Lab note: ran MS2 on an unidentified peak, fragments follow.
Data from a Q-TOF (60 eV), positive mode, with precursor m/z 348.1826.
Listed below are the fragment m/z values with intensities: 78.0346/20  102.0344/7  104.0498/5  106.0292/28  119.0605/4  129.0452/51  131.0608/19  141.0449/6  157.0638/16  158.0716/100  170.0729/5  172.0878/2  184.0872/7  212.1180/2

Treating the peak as [M+H]+ leaves a neutral of 348.1826 - 1.0073 = 347.1753 Da.
Neutral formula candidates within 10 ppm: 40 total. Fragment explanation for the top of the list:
C17H22FN5O2 -1.2 ppm, 100%
C20H21N5O +2.1 ppm, 100%
C18H26N3O2P -2.7 ppm, 100%
C19H26ClN3O -3.2 ppm, 100%
Tie-break: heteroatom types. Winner C20H21N5O (+2.1 ppm, RDBE 13); runner-up C17H22FN5O2 needs more element kinds.
MS2 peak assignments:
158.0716 C9H8N3+, loss of C11H14N2O
131.0608 C8H7N2+, loss of C12H15N3O
129.0452 C8H5N2+, loss of C12H17N3O
106.0292 C6H4NO+, loss of C14H18N4
78.0346 C5H4N+, loss of C15H18N4O
Likely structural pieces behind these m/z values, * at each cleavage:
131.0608 *c1ncnc2ccccc12
129.0452 *c1ncnc2ccccc12
106.0292 *C(=O)c1cccnc1
78.0346 *c1cccnc1
The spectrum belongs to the C20H21N5O compound CN(C(=O)c1cccnc1)C1CCN(c2ncnc3ccccc23)CC1.
